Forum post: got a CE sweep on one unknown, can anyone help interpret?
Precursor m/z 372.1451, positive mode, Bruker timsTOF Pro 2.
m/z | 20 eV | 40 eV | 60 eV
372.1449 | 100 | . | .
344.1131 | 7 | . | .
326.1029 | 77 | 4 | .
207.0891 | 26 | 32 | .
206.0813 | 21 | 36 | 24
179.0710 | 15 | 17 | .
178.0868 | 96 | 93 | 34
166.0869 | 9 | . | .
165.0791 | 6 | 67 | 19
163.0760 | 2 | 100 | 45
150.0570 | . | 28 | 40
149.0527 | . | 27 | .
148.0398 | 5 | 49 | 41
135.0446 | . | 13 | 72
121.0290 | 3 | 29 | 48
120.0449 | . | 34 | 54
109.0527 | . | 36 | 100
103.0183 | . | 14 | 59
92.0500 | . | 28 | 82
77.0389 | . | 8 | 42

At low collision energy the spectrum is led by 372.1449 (C20H22NO6+); at high energy, 109.0527 (C6H7NO+) takes over.
Precursor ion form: [M+H]+
Main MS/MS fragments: 326.1029 C18H16NO5+, 207.0891 C11H13NO3+, 206.0813 C11H12NO3+, 179.0710 C10H11O3+, 178.0868 C10H12NO2+, 165.0791 C9H11NO2+, 163.0760 C10H11O2+, 150.0570 C8H8NO2+
Empirical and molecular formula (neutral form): C20H21NO6
Proposed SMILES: C(=O)(OCC)c1ccc(OCC(=O)Nc2ccc3c(c2)OCCCO3)cc1
